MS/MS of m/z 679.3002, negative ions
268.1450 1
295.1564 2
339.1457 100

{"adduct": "[2M-H]-", "formula": "C18H20N4O3", "precursor_ion": "C36H39N8O6-", "fragments": "339.1457 C18H19N4O3-", "groups": "carboxylic acid, amide, benzene ring", "smiles": "O=C(O)C12CCC(C(=O)NCc3cccc(-n4cncn4)c3)(CC1)C2", "name": "4-({[3-(1H-1,2,4-triazol-1-yl)phenyl]methyl}carbamoyl)bicyclo[2.2.1]heptane-1-carboxylic acid", "instrument": "Bruker timsTOF Pro 2", "collision_energy": "40 eV", "ccs": "262.9"}
